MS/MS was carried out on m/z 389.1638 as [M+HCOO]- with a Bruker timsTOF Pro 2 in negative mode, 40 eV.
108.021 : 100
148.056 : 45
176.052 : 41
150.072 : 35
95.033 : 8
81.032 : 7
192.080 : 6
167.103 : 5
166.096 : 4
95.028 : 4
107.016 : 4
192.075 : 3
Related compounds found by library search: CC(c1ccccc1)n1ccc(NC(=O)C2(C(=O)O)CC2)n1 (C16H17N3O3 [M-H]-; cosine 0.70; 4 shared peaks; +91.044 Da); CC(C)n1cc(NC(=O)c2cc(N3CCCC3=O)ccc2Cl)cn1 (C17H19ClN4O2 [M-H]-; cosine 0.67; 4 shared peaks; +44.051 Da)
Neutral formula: C18H21FN4O2
What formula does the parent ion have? C19H22FN4O4-
Top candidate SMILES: O=C(Nc1cnn(CC2CCCO2)c1)NC1CC1c1cccc(F)c1
What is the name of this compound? 3-[2-(3-fluorophenyl)cyclopropyl]-1-{1-[(oxolan-2-yl)methyl]-1H-pyrazol-4-yl}urea
